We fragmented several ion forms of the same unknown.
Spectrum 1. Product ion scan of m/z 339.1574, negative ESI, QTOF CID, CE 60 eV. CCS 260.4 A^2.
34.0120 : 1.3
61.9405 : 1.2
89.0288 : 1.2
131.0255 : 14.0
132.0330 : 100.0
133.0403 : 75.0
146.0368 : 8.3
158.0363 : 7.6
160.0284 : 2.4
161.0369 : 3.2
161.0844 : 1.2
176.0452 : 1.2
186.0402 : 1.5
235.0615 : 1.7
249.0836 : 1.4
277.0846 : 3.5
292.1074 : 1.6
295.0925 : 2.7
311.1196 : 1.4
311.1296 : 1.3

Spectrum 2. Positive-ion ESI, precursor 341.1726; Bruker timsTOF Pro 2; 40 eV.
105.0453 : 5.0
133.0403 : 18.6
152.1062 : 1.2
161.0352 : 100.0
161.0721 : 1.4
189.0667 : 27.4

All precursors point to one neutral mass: 340.1647 from 339.1574 as [M-H]-, 340.1653 from 341.1726 as [M+H]+.
1. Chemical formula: C17H20N6O2
2. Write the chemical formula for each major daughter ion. from the [M-H]- precursor, 277.0846 C14H9N6O-; 158.0363 C8H4N3O-; 146.0368 C7H4N3O-; 133.0403 C7H5N2O-; 131.0255 C7H3N2O-
3. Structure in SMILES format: CCOc1nc2cc(C(=O)NCc3ccnc(N(C)C)n3)ccc2[nH]1
